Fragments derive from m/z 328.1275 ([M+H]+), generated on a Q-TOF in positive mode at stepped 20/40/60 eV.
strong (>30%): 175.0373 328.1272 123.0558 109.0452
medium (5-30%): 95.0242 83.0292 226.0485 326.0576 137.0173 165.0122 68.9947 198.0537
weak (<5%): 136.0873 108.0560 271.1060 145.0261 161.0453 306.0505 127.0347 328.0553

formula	C15H16F3N3O2
smiles	CCn1cc(C(=O)N(C)Cc2cccc(OC(F)(F)F)c2)cn1
